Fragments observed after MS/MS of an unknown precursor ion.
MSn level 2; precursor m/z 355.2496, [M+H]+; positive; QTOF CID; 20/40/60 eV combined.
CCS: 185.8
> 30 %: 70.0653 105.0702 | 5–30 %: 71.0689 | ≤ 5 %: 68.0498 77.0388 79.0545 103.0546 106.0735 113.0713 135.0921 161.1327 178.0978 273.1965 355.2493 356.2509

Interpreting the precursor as [M+H]+ gives M = 355.2496 - 1.0073, i.e. 354.2423 Da.
Elemental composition C21H30N4O (+1.0 ppm, RDBE 9), picked from 23 formulas within 10 ppm.
Assign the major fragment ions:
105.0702 C8H9+, loss of C13H22N4O
79.0545 C6H7+, loss of C15H24N4O
77.0388 C6H5+, loss of C15H26N4O; phenyl
70.0653 C4H8N+, loss of C17H23N3O; pyrrolinium (proline/pyrrolidine immonium)
Annotated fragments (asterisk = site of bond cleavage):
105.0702 *C(*)c1ccccc1C
79.0545 *c1ccccc1*
77.0388 *c1ccccc1*
70.0653 *C1CCCN1*
So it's Cc1ccccc1C(CC(C)C)NC(=O)N1CCCC1c1cnn(C)c1, which fits C21H30N4O.
